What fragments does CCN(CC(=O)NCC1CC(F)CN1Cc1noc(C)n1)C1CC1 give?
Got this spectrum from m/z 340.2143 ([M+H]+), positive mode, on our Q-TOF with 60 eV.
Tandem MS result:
mz,intensity,formula
98.097,100,C6H12N+
70.065,20,C4H8N+
96.081,15,C6H10N+
114.072,15,C6H9FN+
94.065,14,C6H8N+
116.087,12,C6H11FN+
102.071,9,C5H9FN+
80.050,9,C5H6N+
82.065,7,C5H8N+
68.050,5,C4H6N+
81.058,5,
88.056,4,C4H7FN+
129.083,4,C6H10FN2+
83.073,3,C5H9N+
100.112,3,C6H14N+
122.070,3,C6H8N3+
